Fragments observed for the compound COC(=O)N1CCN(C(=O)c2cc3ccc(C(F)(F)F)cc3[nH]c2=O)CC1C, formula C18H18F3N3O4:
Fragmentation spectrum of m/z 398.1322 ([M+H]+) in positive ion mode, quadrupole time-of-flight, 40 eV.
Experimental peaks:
[127.0867,6] C6H11N2O+
[184.0381,6] C11H6NO2+
[196.0379,2] C10H5F3N+
[240.0275,100] C11H5F3NO2+
